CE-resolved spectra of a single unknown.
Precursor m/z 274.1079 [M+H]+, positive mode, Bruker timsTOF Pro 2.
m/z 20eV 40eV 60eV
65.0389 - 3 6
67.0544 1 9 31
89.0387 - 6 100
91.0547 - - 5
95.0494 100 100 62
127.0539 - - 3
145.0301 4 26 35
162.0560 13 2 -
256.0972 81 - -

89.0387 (C7H5+) becomes the base peak at high energy, while 95.0494 (C6H7O+) holds that role at low energy.
{"fragments": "256.0972 C15H14NO3+; 162.0560 C9H8NO2+; 145.0301 C9H5O2+; 95.0494 C6H7O+; 89.0387 C7H5+; 67.0544 C5H7+", "formula": "C15H15NO4", "smiles": "O=C(NC1CCCC1C(=O)O)c1cc2ccccc2o1", "name": "(1R,2S)-2-(1-benzofuran-2-amido)cyclopentane-1-carboxylic acid"}
